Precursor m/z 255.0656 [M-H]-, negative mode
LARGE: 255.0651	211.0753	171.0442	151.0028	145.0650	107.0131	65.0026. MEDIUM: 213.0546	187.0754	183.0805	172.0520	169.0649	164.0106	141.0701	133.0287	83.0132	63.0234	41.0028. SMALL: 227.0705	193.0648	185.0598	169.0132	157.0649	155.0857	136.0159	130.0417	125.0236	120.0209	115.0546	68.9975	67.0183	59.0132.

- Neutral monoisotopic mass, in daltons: 256.0736
- Composition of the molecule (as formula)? C15H12O4
- Annotated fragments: 211.0753 C14H11O2-, 151.0028 C7H3O4-, 133.0287 C8H5O2-, 107.0131 C6H3O2-, 63.0234 C5H3-
- NP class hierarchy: Shikimates and Phenylpropanoids > Flavonoids > Chalcones
- Common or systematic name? Pinocembrin chalcone
- Structure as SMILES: O=C(C=Cc1ccccc1)c1c(O)cc(O)cc1O
- Has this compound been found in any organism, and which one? Populus szechuanica, Populus laurifolia, Piper lanceifolium, among others
- Instrument: Orbitrap ID-X
- Energy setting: 45% (normalized)
